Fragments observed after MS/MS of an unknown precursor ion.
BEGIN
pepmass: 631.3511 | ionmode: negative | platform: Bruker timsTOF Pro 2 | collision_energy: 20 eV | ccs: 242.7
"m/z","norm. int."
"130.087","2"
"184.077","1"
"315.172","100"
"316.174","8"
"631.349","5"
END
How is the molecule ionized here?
[2M-H]-
Exact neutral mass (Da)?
316.1787
Which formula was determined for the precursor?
C36H47N4O6-
Assign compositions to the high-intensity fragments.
315.172 C18H23N2O3-
Calculated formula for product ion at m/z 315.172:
C18H23N2O3-
What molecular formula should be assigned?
C18H24N2O3
How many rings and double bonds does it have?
8
Annotated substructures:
carboxylic acid, amide, benzene ring, indole
Propose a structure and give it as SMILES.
N(CC)(CC(C)C(=O)O)C(=O)Cc1c[nH]c2c(CC)cccc12
What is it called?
3-[N-ethyl-2-(7-ethyl-1H-indol-3-yl)acetamido]-2-methylpropanoic acid
